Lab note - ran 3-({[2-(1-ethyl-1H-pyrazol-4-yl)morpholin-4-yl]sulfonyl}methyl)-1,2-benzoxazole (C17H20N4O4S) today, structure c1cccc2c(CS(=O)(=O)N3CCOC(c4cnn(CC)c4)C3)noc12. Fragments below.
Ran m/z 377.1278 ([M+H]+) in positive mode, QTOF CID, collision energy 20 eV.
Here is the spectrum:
{150.104, 3%} "C8H12N3+"
{180.114, 5%} "C9H14N3O+"
{181.122, 100%}
{239.049, 2%} "C10H11N2O3S+"
{252.113, 2%}
{270.124, 7%}
{313.167, 37%}
{377.129, 9%} "C17H21N4O4S+"
